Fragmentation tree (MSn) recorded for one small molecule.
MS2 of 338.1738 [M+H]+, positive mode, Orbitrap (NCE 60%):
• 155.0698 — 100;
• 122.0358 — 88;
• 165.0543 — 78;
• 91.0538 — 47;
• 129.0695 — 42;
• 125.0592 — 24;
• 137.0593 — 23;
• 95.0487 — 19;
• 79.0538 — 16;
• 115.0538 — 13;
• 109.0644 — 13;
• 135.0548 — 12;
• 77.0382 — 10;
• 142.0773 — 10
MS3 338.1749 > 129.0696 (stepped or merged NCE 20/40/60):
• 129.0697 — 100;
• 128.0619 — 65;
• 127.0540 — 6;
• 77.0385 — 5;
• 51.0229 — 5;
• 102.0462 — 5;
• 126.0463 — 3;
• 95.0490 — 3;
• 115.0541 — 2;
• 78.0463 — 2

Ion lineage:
C21H24NO3+ -(C11H15NO3)-> C10H9+
Which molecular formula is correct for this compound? C21H23NO3. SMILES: COc1cc(OC)cc(C(=O)N2CC3(CC(c4ccccc4)C3)C2)c1.
